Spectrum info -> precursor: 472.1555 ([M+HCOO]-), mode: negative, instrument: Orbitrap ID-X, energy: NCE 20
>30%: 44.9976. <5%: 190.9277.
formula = C22H25N3O4S
precursor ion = C23H26N3O6S-
rdbe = 12
smiles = CC(=O)c1ccc(N2CCN(C(=O)c3cccc(N4CCCS4(=O)=O)c3)CC2)cc1
